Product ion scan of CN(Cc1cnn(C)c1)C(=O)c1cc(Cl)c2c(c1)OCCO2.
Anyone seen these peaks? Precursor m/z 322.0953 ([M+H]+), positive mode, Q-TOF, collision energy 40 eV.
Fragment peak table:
197.0002 72
169.0051 9
140.9736 5
95.0607 100
Collision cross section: 175.7
